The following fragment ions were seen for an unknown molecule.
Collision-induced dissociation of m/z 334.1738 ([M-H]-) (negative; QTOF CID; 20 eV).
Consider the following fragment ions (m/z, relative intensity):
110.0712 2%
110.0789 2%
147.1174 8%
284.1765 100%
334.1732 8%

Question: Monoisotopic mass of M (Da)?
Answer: 335.1809
Question: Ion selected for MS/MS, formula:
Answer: C18H22F2N3O-
Question: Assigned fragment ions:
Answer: 284.1765 C17H22N3O-, 147.1174 C11H15-
Question: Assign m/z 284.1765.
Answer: C17H22N3O-
Question: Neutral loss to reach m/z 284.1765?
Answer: CF2
Question: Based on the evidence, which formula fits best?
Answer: C18H23F2N3O
Question: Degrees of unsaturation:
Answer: 8
Question: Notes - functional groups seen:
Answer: amide; benzene ring; imidazole
Question: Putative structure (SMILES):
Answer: CCC(C)C(C(=O)NCCc1nccn1C(F)F)c1ccccc1
